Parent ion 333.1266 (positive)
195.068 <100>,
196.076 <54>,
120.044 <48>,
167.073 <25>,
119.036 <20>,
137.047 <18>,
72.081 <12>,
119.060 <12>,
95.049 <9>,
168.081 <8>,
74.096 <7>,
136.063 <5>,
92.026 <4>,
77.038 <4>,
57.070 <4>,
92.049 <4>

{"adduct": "[M+H]+", "formula": "C17H20N2O3S", "fragments": "136.063 C7H8N2O+; 120.044 C7H6NO+; 119.060 C7H7N2+; 119.036 C7H5NO+; 77.038 C6H5+; 74.096 C4H12N+; 72.081 C4H10N+; 57.070 C4H9+", "diagnostic_ions": "77.038 = phenyl; 57.070 = butyl cation", "smiles": "CCC(C)NC(=O)c1ccccc1NS(=O)(=O)c1ccccc1", "name": "N-(sec-butyl)-2-[(phenylsulfonyl)amino]benzamide", "instrument": "Orbitrap ID-X", "collision_energy": "60% (normalized)"}
